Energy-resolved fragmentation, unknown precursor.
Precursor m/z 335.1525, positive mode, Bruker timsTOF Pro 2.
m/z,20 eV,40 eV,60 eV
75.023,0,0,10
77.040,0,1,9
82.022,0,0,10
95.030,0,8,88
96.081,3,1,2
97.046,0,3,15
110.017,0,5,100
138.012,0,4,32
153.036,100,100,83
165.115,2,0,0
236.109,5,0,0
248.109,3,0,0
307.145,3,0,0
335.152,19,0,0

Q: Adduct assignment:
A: [M+H]+
Q: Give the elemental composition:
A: C16H19FN4O3
Q: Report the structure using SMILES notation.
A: COc1ccc(F)cc1C(=O)N1CCCC(O)(Cn2ccnn2)C1
